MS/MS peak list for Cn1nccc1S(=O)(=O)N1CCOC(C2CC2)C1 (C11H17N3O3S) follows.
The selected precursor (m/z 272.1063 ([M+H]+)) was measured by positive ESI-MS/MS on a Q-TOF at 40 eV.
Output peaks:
high: [83.061	145.007	81.045	82.053]
mid: [97.040	136.007	272.107	96.081	95.061	126.092	163.018	147.023]
Ion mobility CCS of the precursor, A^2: 164.3
